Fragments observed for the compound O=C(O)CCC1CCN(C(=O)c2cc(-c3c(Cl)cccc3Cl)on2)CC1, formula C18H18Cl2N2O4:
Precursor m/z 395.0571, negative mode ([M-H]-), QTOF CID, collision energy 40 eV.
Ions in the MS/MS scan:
65.999, 0.55 / 156.102, 0.03 / 175.992, 0.05 / 211.968, 1.00
